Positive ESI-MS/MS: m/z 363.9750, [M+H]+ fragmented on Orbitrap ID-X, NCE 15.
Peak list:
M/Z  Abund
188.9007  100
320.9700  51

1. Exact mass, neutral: 362.9677
2. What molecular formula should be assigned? C14H10BrN3O2S
3. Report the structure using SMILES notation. N(C(=O)c1ccc(Br)s1)c1nnc(-c2ccc(C)cc2)o1
4. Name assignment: KKL-10
